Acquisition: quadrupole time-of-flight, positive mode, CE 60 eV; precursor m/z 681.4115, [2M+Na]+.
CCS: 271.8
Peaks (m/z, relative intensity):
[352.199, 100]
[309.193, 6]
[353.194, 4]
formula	C19H27N3O2
precursor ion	C38H54N6NaO4+
groups	amide, urea, benzene ring, piperidine
smiles	NC(=O)N1CCC(NC(=O)c2ccc(C3CCCCC3)cc2)CC1
name	4-(4-cyclohexylbenzamido)piperidine-1-carboxamide
